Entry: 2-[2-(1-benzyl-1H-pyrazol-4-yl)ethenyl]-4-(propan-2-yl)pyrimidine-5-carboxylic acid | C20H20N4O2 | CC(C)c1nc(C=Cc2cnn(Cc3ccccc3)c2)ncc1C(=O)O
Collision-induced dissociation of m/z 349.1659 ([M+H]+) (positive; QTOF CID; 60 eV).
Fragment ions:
# Major (30-100%)
91.055 [C7H7+]
# Moderate (5-30%)
80.051; 94.066
# Minor (0-5%)
81.058; 96.082; 157.077 [C10H9N2+]
CCS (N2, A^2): 197.5
